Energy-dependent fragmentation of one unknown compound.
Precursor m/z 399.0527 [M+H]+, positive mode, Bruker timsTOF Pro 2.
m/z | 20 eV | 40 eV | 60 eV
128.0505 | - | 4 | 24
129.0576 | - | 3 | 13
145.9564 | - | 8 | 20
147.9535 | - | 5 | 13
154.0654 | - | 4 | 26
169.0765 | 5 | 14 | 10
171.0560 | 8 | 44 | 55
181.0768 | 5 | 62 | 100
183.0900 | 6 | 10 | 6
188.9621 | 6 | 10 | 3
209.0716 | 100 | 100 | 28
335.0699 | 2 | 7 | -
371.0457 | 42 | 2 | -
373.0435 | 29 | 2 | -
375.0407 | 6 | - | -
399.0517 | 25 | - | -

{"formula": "C18H12Cl2N6O", "smiles": "Cc1c(C(=O)Nc2cc(Cl)c(Cl)cn2)nnn1-c1cccc2cnccc12"}
